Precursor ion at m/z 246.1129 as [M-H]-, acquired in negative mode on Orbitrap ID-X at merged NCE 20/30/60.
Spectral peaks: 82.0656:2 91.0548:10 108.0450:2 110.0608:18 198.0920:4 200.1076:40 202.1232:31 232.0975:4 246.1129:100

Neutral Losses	CO2 (carbon dioxide) to 202.1232; CH2O2 (formic acid (or H2O + CO)) to 200.1076
Formula	C14H17NO3
Smiles	Cc1ccc(C(=O)N2CCCCC2C(=O)O)cc1
Name	1-(4-METHYLBENZOYL)PIPERIDINE-2-CARBOXYLIC ACID
